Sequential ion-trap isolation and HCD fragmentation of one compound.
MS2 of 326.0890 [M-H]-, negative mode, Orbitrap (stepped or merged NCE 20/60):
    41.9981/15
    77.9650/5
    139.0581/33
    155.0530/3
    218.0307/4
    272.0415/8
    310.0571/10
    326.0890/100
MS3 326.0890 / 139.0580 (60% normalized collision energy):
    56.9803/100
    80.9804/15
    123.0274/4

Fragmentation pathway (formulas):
C15H20NO3S2-, minus C7H9NO3S gives C8H11S-
FORMULA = C15H21NO3S2
SMILES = CC(C)(C)c1ccc(S(=O)(=O)NC(=O)C2CC=CCC2)s1
